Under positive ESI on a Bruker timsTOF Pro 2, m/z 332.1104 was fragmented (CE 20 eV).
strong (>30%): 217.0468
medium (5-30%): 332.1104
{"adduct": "[M+H]+", "candidate_formulas": "C10H22NO9P (-0.3 ppm), C18H15F2NO3 (+3.4 ppm), C13H18FN3O4S (+8.8 ppm); 62 CHNOPSFCl formulas within 10 ppm", "formula": "C18H15F2NO3", "smiles": "O=C(O)C1CCN(C(=O)c2ccc(-c3ccc(F)cc3)cc2F)C1"}
